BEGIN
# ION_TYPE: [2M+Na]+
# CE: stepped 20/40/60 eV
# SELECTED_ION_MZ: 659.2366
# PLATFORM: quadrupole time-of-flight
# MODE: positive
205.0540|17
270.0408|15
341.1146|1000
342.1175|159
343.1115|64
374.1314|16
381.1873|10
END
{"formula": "C16H19ClN4O", "rdbe": "9"}
